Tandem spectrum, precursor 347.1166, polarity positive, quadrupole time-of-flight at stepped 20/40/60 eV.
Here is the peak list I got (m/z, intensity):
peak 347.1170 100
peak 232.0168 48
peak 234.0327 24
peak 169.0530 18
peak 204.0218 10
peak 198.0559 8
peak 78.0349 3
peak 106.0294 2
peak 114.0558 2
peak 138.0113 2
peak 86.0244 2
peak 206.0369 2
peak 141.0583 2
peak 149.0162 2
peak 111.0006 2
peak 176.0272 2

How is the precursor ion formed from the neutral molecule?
[M+H]+
So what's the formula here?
C18H19ClN2O3
Please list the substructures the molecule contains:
amide, benzene ring, pyridine, pyrrolidine, aryl chloride
Inferred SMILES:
n1cc(C(=O)N2CCC(OCC)C2)ccc1Oc1ccccc1Cl
